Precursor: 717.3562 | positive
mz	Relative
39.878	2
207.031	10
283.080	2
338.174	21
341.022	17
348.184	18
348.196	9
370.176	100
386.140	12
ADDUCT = [2M+Na]+
FORMULA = C18H25N3O4
GROUPS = lactam; alcohol; methoxy; tertiary amine; nitrile; benzene ring
SMILES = COCCN1CCCN(CC(O)COc2ccc(C#N)cc2)CC1=O
INSTRUMENT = Bruker timsTOF Pro 2
COLLISION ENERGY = 20/40/60 eV combined
CCS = 245.6
